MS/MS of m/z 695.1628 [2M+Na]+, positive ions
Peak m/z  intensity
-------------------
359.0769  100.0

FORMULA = C16H17ClN2O4
RDBE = 9
INSTRUMENT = Bruker timsTOF Pro 2
COLLISION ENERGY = 20 eV
CCS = 243.2
